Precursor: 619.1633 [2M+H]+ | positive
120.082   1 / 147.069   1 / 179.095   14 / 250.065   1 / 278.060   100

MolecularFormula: C13H15N3O4S. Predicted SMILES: COC(=O)c1cc(NS(=O)(=O)c2cn[nH]c2)cc(C)c1C. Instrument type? Bruker timsTOF Pro 2. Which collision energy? 40 eV. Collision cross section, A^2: 236.2.
